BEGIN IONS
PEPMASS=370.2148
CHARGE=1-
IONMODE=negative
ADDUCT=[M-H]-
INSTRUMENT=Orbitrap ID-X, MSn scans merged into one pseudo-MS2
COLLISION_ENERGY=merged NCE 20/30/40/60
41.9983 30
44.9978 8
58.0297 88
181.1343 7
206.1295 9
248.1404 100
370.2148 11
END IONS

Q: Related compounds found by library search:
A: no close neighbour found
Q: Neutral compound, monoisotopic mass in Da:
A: 371.2209
Q: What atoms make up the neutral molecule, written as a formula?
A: C21H29N3O3
Q: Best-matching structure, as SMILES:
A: CC(=O)NCC12CC(C(=O)NCCc3ccccc3)(C1)C1(CCNCC1)O2
